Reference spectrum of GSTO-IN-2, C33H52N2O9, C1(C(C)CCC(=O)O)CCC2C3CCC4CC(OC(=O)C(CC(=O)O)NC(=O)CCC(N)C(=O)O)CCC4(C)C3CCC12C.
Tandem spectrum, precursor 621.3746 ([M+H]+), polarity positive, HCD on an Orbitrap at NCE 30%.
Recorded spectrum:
ions = [(74.0235, 3), (81.0697, 3), (88.0391, 8), (95.0853, 3), (109.1010, 2), (116.0341, 8), (130.0497, 6), (134.0446, 100), (135.1167, 4), (149.1324, 5), (163.1483, 5), (177.1639, 3), (195.1382, 4), (200.0556, 5), (245.0774, 2), (246.0614, 6), (249.1856, 2), (263.0880, 65), (359.2955, 5)]
